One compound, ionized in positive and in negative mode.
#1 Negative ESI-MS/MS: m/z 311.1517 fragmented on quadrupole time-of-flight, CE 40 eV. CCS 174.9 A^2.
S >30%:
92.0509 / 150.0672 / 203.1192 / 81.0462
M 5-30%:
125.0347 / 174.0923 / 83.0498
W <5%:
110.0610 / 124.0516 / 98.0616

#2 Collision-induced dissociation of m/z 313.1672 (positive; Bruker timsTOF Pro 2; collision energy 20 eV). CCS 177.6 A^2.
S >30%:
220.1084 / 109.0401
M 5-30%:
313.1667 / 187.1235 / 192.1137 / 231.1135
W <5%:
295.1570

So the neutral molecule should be 312.1590 from 311.1517 as [M-H]-, 312.1599 from 313.1672 as [M+H]+.
Provide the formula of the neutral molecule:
C17H20N4O2
Interpreted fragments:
from the [M+H]+ precursor, 231.1135 C13H15N2O2+; 220.1084 C11H14N3O2+; 192.1137 C10H14N3O+; 187.1235 C12H15N2+; 109.0401 C5H5N2O+
Annotated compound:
1-(1-methyl-1H-pyrazole-4-carbonyl)-N-phenylpiperidine-3-carboxamide
Propose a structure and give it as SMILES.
Cn1cc(C(=O)N2CCCC(C(=O)Nc3ccccc3)C2)cn1
